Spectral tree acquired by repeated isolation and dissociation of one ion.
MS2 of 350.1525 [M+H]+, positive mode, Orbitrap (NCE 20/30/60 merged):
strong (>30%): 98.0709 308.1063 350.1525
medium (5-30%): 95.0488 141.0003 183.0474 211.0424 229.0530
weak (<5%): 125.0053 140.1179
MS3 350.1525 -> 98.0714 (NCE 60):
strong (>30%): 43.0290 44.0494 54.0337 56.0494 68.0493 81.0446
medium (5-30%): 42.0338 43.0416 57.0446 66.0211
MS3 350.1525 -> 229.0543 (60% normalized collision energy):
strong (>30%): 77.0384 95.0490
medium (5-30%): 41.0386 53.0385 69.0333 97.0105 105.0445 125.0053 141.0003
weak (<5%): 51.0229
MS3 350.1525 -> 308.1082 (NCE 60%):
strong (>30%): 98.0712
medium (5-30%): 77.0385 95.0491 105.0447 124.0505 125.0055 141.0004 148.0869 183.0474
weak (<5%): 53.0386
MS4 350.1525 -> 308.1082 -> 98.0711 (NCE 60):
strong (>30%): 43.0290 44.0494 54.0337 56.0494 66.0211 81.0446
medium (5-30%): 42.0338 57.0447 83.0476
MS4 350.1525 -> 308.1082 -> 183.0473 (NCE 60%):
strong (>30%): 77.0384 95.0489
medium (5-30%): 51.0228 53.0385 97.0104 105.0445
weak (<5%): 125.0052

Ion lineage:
C17H24N3O3S+ -(C13H16O3S)-> C4H8N3+
C17H24N3O3S+ -(C3H6)-> C14H18N3O3S+ -(C10H10O3S)-> C4H8N3+
C17H24N3O3S+ -(C3H6)-> C14H18N3O3S+ -(C5H7N3O)-> C9H11O2S+
Elemental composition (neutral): C17H23N3O3S. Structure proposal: C(C)(C)n1nc(C)cc1NC(=O)CCCS(=O)(=O)c1ccccc1.
